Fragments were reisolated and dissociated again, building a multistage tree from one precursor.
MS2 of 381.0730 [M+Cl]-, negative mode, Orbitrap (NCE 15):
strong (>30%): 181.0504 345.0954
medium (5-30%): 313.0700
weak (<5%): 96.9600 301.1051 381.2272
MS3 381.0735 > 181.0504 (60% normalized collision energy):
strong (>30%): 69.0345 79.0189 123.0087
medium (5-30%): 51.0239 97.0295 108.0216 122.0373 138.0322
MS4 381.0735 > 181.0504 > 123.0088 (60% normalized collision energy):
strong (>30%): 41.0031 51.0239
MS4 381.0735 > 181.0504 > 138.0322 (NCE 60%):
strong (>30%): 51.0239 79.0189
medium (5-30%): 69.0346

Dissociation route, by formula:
C18H18ClO7- -(C9H9ClO3)-> C9H9O4- -(C3H6O)-> C6H3O3-
C18H18ClO7- -(C9H9ClO3)-> C9H9O4- -(C2H3O)-> C7H6O3-
Formula	C18H18O7
Name	Monomethylsulochrin
Smiles	C(=O)(c1c(O)cc(C)cc1OC)c1c(OC)cc(O)cc1C(=O)OC
